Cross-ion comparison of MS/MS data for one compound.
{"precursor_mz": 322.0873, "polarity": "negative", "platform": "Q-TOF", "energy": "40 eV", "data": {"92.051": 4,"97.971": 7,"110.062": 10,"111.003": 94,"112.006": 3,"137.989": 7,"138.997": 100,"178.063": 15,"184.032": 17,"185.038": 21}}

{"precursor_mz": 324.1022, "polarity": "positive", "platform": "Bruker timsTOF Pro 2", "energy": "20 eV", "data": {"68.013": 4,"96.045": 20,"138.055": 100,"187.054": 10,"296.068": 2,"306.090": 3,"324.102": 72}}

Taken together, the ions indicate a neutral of 323.0946 from 322.0873 as [M-H]-; 323.0949 from 324.1022 as [M+H]+.
{"formula": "C14H17N3O4S", "fragments": "from the [M-H]- precursor, 185.038 C7H9N2O2S-, 184.032 C7H8N2O2S-, 138.997 C5H3N2OS-, 111.003 C4H3N2S-, 110.062 C6H8NO-", "smiles": "CCOC(=O)c1sc(NC(=O)c2c(CC)noc2C)nc1C", "name": "ethyl 2-(3-ethyl-5-methyl-1,2-oxazole-4-amido)-4-methyl-1,3-thiazole-5-carboxylate"}
